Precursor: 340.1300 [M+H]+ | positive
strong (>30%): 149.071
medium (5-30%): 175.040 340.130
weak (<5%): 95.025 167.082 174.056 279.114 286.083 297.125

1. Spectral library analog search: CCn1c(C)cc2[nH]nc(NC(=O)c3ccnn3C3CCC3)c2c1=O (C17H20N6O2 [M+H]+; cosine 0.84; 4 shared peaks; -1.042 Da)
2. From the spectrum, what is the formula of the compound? C18H17N3O4
3. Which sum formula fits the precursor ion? C18H18N3O4+
4. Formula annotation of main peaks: 175.040 C10H7O3+, 174.056 C10H8NO2+, 149.071 C8H9N2O+, 95.025 C4H3N2O+
5. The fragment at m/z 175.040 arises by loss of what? C8H11N3O
6. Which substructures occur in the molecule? carboxylic acid; amide; benzene ring; furan; pyrazole
7. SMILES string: O=C(NCc1c(C(=O)O)oc2ccccc12)c1cnn(C2CCC2)c1
8. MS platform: Bruker timsTOF Pro 2
9. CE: 20 eV
10. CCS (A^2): 185.1
